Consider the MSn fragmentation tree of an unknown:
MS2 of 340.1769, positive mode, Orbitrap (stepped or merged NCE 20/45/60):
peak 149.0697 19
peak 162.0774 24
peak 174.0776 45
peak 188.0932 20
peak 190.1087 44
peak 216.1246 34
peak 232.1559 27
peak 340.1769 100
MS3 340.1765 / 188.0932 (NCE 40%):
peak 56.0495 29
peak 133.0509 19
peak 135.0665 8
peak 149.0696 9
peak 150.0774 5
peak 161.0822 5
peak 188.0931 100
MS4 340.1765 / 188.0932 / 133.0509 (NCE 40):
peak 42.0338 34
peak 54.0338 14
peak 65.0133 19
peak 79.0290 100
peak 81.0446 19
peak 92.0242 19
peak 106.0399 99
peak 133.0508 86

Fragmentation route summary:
C18H22N5O2+, minus C9H12O2 gives C9H10N5+, minus C3H5N gives C6H5N4+
Which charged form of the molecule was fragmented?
[M+H]+
Give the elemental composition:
C18H21N5O2
In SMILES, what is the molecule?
CCCN(CC1COc2ccccc2O1)c1ncnc2c1ncn2C
